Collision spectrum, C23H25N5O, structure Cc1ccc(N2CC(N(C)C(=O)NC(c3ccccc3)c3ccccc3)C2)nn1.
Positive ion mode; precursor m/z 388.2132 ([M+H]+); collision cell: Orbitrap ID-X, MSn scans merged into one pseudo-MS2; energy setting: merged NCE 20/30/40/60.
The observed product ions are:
strong (>30%): 152.0619 163.0542 [C13H7+] 165.0698 [C13H9+] 167.0854 [C13H11+]
medium (5-30%): 136.0869 [C7H10N3+] 148.0867 [C8H10N3+] 150.0463 151.0542 161.0386 164.0620 [C13H8+] 179.1291 [C9H15N4+] 388.2126 [C23H26N5O+]
